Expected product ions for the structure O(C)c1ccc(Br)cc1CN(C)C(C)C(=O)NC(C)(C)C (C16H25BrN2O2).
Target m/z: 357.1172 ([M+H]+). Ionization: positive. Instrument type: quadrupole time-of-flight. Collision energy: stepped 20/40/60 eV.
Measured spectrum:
198.976 [1000], 168.965 [861], 357.118 [539], 90.047 [536], 256.034 [326], 89.039 [225], 92.062 [214], 120.057 [101], 119.050 [27], 196.972 [21]
CCS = 178.7
